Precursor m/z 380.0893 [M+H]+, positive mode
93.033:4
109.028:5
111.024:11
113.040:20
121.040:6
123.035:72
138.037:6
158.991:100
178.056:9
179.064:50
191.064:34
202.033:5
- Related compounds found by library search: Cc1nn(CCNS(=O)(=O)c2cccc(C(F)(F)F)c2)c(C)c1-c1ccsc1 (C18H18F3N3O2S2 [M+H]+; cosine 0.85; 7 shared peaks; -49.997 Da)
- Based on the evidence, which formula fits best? C17H18FN3O2S2
- Identify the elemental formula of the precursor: C17H19FN3O2S2+
- What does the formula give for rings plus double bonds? 10
- Proposed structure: Cc1nn(CCNS(=O)(=O)c2ccccc2F)c(C)c1-c1cccs1
- MS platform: Orbitrap ID-X
- Energy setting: 60% (normalized)
